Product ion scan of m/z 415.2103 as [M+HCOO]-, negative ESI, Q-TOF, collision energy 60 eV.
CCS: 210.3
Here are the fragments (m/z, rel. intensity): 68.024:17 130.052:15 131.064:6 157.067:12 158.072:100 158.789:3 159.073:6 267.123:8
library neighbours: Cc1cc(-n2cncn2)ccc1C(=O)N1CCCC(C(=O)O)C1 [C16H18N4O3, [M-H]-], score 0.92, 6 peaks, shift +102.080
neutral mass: 370.2117
formula: C19H26N6O2
smiles: Cc1cc(C(=O)NC2CCN(CC(=O)N(C)C)CC2)ccc1-n1cncn1
